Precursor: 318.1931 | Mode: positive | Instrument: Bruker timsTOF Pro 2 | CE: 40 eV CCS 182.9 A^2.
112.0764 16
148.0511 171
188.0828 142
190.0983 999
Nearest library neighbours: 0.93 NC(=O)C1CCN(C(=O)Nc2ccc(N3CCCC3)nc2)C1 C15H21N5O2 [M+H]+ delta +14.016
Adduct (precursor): [M+H]+
Candidate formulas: C13H24FN5O3 (-1.6 ppm), C16H23N5O2 (+2.0 ppm), C14H28N3O3P (-3.2 ppm); 15 CHNOPSFCl formulas within 10 ppm
Based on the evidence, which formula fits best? C16H23N5O2
What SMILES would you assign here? NC(=O)C1CCN(C(=O)Nc2ccc(N3CCCC3)nc2)CC1
